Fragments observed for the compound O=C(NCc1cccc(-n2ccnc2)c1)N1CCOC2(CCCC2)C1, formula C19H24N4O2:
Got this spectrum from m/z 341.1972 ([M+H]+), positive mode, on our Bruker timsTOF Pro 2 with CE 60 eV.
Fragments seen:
116.050(5); 117.057(4); 130.066(23); 144.068(9); 145.076(6); 156.069(7); 157.077(34); 158.084(83); 200.083(100)
